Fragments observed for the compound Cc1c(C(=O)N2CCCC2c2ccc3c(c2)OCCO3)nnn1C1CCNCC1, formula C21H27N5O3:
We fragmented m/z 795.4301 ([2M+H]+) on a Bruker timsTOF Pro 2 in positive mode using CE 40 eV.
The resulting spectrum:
Large [over 30%]:
262.1666 398.2196
Medium [5 to 30%]:
189.0908 301.1547 315.1441
Small [up to 5%]:
84.0806 179.0928
CCS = 280.8
